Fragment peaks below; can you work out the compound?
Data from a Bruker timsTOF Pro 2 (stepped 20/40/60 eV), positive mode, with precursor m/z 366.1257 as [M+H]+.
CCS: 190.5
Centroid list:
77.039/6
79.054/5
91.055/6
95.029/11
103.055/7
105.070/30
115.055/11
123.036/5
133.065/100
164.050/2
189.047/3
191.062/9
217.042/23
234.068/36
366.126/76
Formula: C20H16FN3O3
Smiles: O=C(NC1c2ccccc2CC1O)c1ccc(=O)n(-c2ccc(F)cc2)n1
